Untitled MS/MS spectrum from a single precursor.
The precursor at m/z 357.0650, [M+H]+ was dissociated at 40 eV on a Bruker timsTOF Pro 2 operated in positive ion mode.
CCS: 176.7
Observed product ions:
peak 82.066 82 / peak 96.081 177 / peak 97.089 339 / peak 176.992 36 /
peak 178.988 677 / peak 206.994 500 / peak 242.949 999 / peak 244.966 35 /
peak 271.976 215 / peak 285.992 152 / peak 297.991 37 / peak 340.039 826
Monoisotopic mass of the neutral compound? 356.0573. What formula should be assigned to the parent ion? C13H17ClF3N2O2S+. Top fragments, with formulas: 340.039 C13H14ClF3NO2S+; 242.949 C7H3ClF3O2S+; 97.089 C6H11N+. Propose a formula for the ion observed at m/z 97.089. C6H11N+. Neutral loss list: H3N (ammonia) to 340.039. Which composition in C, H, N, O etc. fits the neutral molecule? C13H16ClF3N2O2S. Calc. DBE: 5. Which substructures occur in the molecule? primary amine; sulfonamide; benzene ring; piperidine; trifluoromethyl; aryl chloride. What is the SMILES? NCC1CCN(S(=O)(=O)c2ccc(C(F)(F)F)cc2Cl)CC1.
